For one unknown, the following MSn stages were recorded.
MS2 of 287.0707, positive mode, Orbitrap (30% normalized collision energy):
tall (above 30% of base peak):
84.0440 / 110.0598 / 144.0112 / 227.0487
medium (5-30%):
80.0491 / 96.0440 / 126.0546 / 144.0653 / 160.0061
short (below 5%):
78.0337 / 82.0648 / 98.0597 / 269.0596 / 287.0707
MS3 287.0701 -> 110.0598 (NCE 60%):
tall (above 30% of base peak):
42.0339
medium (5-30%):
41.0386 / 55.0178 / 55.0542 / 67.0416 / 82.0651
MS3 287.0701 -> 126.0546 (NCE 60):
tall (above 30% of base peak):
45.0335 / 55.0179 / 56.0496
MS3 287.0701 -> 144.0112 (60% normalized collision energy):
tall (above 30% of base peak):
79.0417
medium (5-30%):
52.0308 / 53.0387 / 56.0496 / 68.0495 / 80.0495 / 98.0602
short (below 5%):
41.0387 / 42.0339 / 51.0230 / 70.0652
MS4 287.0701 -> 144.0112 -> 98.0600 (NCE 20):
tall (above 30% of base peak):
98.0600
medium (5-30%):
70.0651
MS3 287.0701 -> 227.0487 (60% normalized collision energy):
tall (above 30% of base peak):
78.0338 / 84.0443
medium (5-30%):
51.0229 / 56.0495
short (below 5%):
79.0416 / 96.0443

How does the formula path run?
C11H15N2O5S+ -(C5H7NO4S)-> C6H8NO+
C11H15N2O5S+ -(C5H7NO3S)-> C6H8NO2+
C11H15N2O5S+ -(C6H9NO3)-> C5H6NO2S+
C11H15N2O5S+ -(C2H4O2)-> C9H11N2O3S+
Adduct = [M+H]+
Formula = C11H14N2O5S
Smiles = O=C(O)CC1CN(S(=O)(=O)c2cccnc2)CCO1
